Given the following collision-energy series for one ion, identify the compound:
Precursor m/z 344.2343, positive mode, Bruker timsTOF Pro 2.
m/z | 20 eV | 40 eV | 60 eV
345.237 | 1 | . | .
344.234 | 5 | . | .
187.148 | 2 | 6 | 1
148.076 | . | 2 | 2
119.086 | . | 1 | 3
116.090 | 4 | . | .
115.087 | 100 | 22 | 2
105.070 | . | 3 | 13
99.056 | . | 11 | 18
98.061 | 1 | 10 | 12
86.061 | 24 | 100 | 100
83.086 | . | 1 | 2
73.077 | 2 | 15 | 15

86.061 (C4H8NO+) becomes the base peak at high energy, while 115.087 (C5H11N2O+) holds that role at low energy.
ADDUCT: [M+H]+
FRAGMENTS: 115.087 C5H11N2O+, 105.070 C8H9+, 99.056 C4H7N2O+, 98.061 C5H8NO+, 86.061 C4H8NO+, 73.077 C3H9N2+
FORMULA: C20H29N3O2
SMILES: O=C1CCN(C(=O)NCCc2ccc(C3CCCCC3)cc2)CCN1
